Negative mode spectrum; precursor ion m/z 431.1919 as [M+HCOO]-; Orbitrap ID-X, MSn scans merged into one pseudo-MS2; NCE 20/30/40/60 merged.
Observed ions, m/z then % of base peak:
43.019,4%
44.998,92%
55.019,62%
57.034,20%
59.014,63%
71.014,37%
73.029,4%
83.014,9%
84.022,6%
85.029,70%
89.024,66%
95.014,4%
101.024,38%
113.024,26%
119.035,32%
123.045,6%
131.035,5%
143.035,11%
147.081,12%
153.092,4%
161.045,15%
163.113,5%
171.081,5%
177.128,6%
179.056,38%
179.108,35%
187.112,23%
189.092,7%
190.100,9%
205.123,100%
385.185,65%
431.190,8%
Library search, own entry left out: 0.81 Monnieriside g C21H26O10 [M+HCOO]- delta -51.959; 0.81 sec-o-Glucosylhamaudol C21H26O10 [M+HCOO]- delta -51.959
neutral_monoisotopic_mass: 386.1941
Formula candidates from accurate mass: C19H30O8 (-1.0 ppm), C14H31ClN4O6 (+1.3 ppm), C12H30N6O6S (-2.7 ppm), C12H27FN6O7 (+3.0 ppm), C18H34ClF2O2P (-4.2 ppm); 39 CHNOPSFCl formulas within 5 ppm
Molecular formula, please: C19H30O8
Identify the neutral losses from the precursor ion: CH2O2 (formic acid from the adduct) to 385.185
Diagnostic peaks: 59.014 = acetate or sugar cross-ring ion
What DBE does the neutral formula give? 5
Class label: Fatty acyl glycosides
What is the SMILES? CC1=CC(=O)CC(C)(C)C1C=CC(CO)OC1OC(CO)C(O)C(O)C1O
Documented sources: Opuntia ficus-indica
